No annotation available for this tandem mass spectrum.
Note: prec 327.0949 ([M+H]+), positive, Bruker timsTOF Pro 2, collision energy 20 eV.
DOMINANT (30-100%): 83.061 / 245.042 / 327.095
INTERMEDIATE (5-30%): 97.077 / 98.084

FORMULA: C13H18N4O2S2
SMILES: CN1CCN(S(=O)(=O)c2cccs2)CC1c1nccn1C
